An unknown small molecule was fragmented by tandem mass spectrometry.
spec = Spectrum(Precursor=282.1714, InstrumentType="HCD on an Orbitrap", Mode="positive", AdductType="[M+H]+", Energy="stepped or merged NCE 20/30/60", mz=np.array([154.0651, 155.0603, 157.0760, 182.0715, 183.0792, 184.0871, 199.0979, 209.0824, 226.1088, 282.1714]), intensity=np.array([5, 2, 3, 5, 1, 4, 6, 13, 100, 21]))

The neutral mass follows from [M+H]+ as 282.1714 - 1.0073 = 281.1641 Da.
Got 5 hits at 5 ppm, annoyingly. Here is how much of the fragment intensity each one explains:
C16H19N5 +0.3 ppm, 100%
C12H24FNO5 +1.0 ppm, 86%
C13H28FNS2 -2.1 ppm, 9%
Most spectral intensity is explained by C16H19N5; it sits at +0.3 ppm with RDBE 10.
Reading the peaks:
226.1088 C12H12N5+, loss of butene (C4H8)
209.0824 C12H9N4+, loss of C4H11N
Candidate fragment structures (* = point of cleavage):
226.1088 *n1nc(-c2ccc(C)cc2)c2c(N)ncnc21
209.0824 *c1ncnc2c1c(-c1ccc(C)cc1)nn2*
Annotation: Cc1ccc(-c2nn(C(C)(C)C)c3ncnc(N)c23)cc1, C16H19N5
What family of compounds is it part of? Organoheterocyclic compounds > Azoles > Pyrazoles
